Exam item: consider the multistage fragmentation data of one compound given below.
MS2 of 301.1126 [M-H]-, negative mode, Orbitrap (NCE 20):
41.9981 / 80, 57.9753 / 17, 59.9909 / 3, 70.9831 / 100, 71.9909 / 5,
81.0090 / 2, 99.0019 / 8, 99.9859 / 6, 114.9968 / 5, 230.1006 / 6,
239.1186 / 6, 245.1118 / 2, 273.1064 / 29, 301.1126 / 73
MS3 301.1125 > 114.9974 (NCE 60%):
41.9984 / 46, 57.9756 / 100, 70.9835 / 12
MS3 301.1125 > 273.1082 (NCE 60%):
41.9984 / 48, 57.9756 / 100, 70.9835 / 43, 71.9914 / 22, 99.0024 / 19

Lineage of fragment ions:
C15H17N4OS- -(N2)-> C15H17N2OS-
FORMULA	C15H18N4OS
SMILES	Cc1ccc(C)c(C2CCCN2C(=O)Nc2cnns2)c1
